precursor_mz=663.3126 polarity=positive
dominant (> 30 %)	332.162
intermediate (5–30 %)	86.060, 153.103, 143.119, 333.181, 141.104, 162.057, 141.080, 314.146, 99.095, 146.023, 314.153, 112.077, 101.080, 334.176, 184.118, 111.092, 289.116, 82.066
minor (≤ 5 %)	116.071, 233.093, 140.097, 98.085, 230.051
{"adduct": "[2M+H]+", "formula": "C17H21N3O4", "name": "3-methoxy-4-(2-{octahydropyrazino[2,1-c][1,4]oxazin-8-yl}-2-oxoethoxy)benzonitrile", "smiles": "C(#N)c1ccc(OCC(=O)N2CCN3CCOCC3C2)c(OC)c1", "instrument": "Bruker timsTOF Pro 2", "collision_energy": "60 eV", "ccs": "248.4"}
